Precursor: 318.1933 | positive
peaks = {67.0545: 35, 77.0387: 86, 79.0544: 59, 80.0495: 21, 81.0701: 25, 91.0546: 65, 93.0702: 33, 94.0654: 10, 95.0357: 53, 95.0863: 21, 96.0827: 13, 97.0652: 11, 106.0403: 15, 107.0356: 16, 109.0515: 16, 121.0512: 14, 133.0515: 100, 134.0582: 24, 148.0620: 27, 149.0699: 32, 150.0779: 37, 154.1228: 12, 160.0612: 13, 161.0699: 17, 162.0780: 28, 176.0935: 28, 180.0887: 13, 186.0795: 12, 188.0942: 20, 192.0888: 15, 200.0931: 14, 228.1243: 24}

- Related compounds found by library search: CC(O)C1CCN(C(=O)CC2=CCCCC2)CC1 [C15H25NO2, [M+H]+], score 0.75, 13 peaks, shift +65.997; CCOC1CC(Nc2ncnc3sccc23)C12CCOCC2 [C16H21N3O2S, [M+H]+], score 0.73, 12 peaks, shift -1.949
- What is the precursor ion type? [M+H]+
- Formulas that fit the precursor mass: C11H26F3N5S (-0.2 ppm), C13H24FN5O3 (-0.9 ppm), C8H25ClFN9O (+1.8 ppm), C14H28N3O3P (-2.5 ppm), C16H23N5O2 (+2.7 ppm); 15 CHNOPSFCl formulas within 10 ppm
- Which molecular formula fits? C16H23N5O2
- What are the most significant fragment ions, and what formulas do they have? 133.0515 C6H5N4+, 91.0546 C7H7+, 77.0387 C6H5+
- Sum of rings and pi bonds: 8
- Functional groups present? methoxy, piperidine, pyrimidine
- Putative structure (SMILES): COCc1cc(N2CCCC3(CCCOC3)C2)n2ncnc2n1
- Name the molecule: 8-[5-(methoxymethyl)-[1,2,4]triazolo[1,5-a]pyrimidin-7-yl]-2-oxa-8-azaspiro[5.5]undecane
- Which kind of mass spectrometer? Bruker timsTOF Pro 2
- Which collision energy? 60 eV
- CCS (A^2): 173.5
